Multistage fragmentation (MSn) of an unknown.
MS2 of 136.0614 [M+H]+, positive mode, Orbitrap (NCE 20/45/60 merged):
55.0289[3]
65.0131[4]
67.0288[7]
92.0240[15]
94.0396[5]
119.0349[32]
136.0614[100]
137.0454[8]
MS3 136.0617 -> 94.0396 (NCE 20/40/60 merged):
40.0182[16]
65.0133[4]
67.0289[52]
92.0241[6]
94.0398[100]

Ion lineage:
C5H6N5+ -(CH2N2)-> C4H4N3+
Question: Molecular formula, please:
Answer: C5H5N5
Question: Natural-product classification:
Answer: Alkaloids; Pseudoalkaloids
Question: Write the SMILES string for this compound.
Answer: Nc1ncnc2nc[nH]c12
Question: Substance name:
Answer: adenine
Question: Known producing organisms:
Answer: Homo sapiens, Escherichia coli, Caenorhabditis elegans, among others
